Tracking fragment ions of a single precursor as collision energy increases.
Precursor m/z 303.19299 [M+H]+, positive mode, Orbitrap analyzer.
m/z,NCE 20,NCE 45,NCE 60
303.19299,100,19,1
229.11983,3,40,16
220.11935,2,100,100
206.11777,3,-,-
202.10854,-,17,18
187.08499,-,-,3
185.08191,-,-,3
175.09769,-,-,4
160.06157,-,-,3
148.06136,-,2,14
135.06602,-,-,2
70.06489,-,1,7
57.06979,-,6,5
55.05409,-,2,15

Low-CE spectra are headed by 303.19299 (C15H23N6O+); high-CE spectra are headed by 220.11935 (C10H14N5O+).
Anyone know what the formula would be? C15H22N6O. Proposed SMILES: CC(C)CNC(=O)c1nc(N2CCCC2)c2cnn(C)c2n1.
